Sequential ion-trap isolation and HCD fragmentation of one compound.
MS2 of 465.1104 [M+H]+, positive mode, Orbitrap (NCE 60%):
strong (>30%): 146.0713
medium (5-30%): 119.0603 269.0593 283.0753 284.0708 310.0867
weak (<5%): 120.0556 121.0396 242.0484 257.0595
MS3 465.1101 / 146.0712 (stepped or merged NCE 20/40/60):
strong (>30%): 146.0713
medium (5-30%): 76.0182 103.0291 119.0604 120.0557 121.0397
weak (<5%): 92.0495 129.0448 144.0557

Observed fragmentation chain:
C22H19Cl2N8+, minus C14H11Cl2N5 gives C8H8N3+
Suggest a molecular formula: C22H18Cl2N8
What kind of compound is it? Diazines / Pyrimidines and pyrimidine derivatives
Enter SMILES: Cc1cnc(-c2cnc(NCCNc3ccc(C#N)cn3)nc2-c2ccc(Cl)cc2Cl)[nH]1
